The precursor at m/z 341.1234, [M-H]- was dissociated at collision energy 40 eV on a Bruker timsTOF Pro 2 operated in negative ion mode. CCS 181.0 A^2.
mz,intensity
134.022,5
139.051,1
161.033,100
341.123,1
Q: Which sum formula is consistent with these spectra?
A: C15H17F3N4O2
Q: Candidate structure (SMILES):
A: C(F)(F)(F)c1ccnc(NCC2CC(c3nc(C)no3)CC2O)c1
